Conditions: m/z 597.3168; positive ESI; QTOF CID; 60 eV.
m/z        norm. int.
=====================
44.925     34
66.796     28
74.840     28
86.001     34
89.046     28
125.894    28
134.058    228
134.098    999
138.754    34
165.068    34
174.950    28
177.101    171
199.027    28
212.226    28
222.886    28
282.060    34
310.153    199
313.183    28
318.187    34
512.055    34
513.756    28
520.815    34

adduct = [2M+Na]+
formula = C16H21N3O2
fragments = 310.153 C16H21N3NaO2+, 134.098 C9H12N+, 134.058 C6H9NNaO+, 86.001 C6N+
smiles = CC(C)c1cc(C(=O)NC(c2ccccn2)C(C)C)no1
